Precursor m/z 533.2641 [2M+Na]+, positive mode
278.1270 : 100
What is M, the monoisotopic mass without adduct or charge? 255.1372
Proposed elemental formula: C15H17N3O
Determine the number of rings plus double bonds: 9
Which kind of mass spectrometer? Bruker timsTOF Pro 2
Collision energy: 20 eV
Collision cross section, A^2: 246.1
